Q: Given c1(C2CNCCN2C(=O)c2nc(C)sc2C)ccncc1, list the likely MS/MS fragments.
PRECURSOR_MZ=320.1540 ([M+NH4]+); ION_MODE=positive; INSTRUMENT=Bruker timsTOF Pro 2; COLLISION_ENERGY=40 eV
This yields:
m/z: 81.0456; relInt: 12; label: C4H5N2+
m/z: 109.0767; relInt: 76
m/z: 111.9859; relInt: 10
m/z: 141.0124; relInt: 3; label: C5H5N2OS+
m/z: 169.0437; relInt: 11; label: C7H9N2OS+
m/z: 181.0437; relInt: 100; label: C8H9N2OS+
m/z: 224.0858; relInt: 10; label: C10H14N3OS+
Collision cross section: 172.1
